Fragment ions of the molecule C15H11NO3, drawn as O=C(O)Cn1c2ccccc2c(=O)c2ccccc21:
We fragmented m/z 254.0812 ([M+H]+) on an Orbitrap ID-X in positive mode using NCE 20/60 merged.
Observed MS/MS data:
167.0730: 19% | 180.0810: 21% | 195.0680: 100%
196.0758: 4% | 208.0760: 12% | 209.0837: 10%
254.0811: 87%
